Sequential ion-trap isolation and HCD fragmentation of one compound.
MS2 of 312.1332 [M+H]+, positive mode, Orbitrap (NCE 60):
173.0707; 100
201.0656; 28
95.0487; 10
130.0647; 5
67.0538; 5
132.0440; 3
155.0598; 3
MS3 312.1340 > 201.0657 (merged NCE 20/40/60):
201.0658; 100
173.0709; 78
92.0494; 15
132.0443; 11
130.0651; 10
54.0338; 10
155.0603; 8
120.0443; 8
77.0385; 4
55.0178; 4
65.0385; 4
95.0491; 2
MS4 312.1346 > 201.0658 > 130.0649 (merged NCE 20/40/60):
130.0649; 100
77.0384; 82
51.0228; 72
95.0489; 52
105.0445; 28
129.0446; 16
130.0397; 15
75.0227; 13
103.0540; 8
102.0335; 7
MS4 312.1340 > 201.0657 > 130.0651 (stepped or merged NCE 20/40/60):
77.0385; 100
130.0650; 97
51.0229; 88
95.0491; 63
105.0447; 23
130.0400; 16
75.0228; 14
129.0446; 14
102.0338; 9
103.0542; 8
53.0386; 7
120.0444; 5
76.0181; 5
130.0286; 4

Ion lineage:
C17H18N3O3+ -(C6H9NO)-> C11H9N2O2+ -(C2HNO2)-> C9H8N+
C17H18N3O3+ -(C6H9NO)-> C11H9N2O2+ -(C2HNO2)-> C9H8N+
Assigned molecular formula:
C17H17N3O3
Putative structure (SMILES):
O=C(CCc1nc(=O)c2ccccc2[nH]1)NCCc1ccco1
